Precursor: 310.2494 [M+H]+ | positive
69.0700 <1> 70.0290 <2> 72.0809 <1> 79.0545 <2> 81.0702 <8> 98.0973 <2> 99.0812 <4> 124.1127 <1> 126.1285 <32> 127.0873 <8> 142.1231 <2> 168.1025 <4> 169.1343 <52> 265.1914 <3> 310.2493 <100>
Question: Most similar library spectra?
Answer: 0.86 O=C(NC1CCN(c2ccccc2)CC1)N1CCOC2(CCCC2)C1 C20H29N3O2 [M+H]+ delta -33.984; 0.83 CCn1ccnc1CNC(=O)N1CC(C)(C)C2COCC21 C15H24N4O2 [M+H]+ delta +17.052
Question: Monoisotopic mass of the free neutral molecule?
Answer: 309.2416
Question: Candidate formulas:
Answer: C17H31N3O2 (+1.6 ppm), C14H32FN3O3 (-2.1 ppm), C10H28FN9O (+6.6 ppm), C15H30F3N3 (+9.5 ppm); 6 CHNOPSFCl formulas within 10 ppm
Question: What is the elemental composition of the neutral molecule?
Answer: C17H31N3O2
Question: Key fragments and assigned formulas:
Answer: 169.1343 C9H17N2O+, 127.0873 C6H11N2O+, 126.1285 C8H16N+, 99.0812 C6H11O+, 81.0702 C6H9+
Question: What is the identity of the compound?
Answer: N-(1-ethyl-2-methylpiperidin-4-yl)-6-oxa-9-azaspiro[4.5]decane-9-carboxamide
Question: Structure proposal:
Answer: CCN1CCC(NC(=O)N2CCOC3(CCCC3)C2)CC1C
Question: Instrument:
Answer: Bruker timsTOF Pro 2
Question: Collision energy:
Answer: 20/40/60 eV combined
Question: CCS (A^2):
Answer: 177.7
